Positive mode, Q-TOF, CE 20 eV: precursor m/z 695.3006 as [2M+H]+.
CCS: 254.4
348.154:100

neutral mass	347.1457
formula	C15H20F3N3O3
